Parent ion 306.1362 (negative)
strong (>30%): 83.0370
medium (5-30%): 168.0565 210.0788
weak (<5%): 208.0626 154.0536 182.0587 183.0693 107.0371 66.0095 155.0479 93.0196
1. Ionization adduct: [M-H]-
2. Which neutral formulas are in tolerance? C17H17N5O (+0.5 ppm), C14H18FN5O2 (-3.2 ppm), C12H17F4N5 (+4.8 ppm), C13H25NO5S (-6.1 ppm), C11H21F4NO4 (+9.1 ppm); 24 CHNOPSFCl formulas within 10 ppm
3. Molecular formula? C17H17N5O
4. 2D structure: N(c1cc(-c2ccccc2)nc2ncnn12)C1C=CC(CO)C1
5. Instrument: Bruker timsTOF Pro 2
6. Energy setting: 60 eV
7. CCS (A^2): 177.7
